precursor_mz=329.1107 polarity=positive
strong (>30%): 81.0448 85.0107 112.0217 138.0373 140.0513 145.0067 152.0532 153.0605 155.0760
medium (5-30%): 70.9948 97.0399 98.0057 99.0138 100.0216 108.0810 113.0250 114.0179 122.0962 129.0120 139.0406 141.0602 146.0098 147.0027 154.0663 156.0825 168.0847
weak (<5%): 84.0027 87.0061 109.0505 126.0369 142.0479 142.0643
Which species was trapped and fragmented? [M+H]+. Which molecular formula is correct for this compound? C13H20N4O2S2. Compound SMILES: Cn1cc(S(=O)(=O)NCCc2csc(C(C)(C)C)n2)cn1. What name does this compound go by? N-[2-(2-tert-butyl-1,3-thiazol-4-yl)ethyl]-1-methyl-1H-pyrazole-4-sulfonamide. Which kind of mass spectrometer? Bruker timsTOF Pro 2. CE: 60 eV. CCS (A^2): 172.4.
